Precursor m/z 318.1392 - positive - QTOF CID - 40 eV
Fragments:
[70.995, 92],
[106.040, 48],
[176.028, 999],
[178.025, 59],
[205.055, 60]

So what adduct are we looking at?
[M+H]+
Formula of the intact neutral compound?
C15H19N5OS
Formula, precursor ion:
C15H20N5OS+
Write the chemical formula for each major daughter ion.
205.055 C9H9N4S+; 176.028 C8H6N3S+
Propose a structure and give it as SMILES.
NC(=O)CN(Cc1csc(-c2ncccn2)n1)C1CCCC1
